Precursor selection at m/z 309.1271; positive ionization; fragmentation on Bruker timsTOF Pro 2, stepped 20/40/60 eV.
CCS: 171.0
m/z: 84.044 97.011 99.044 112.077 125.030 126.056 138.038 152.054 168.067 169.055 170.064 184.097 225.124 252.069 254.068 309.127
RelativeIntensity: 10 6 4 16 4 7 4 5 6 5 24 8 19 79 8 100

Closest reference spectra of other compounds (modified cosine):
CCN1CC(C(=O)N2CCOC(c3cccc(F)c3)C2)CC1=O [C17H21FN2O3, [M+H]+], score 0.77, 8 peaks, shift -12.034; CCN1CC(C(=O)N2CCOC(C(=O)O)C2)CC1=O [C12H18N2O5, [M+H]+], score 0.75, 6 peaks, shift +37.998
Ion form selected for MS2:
[M+H]+
Exact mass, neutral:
308.1195
Deduce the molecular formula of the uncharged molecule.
C15H20N2O3S
Annotate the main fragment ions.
252.069 C12H14NO3S+, 225.124 C11H17N2O3+, 170.064 C8H12NOS+
Sum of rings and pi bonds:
7
Translate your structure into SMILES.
c1ccsc1C1CN(C(=O)C2CC(=O)N(CC)C2)CCO1
So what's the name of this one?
1-ethyl-4-[2-(thiophen-2-yl)morpholine-4-carbonyl]pyrrolidin-2-one
